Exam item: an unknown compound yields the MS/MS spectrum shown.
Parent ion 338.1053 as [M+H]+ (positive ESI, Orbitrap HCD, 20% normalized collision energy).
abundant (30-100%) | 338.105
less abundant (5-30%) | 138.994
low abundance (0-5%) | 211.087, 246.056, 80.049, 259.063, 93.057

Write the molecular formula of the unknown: C19H16ClN3O. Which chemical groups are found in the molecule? amide; aniline nitrogen; benzene ring; pyridine; aryl chloride. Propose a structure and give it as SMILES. O=C(Nc1cccc(NCc2ccncc2)c1)c1ccccc1Cl.
